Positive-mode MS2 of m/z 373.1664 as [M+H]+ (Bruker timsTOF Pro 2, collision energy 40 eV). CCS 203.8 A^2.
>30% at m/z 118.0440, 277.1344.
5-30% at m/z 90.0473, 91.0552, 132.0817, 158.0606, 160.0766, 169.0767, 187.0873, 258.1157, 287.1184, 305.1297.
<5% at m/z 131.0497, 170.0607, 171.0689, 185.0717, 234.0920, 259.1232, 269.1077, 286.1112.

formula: C22H20N4O2
smiles: O=C(c1ccc(Cn2ccnc2)cc1)N1CCC2(C1)C(=O)Nc1ccccc12
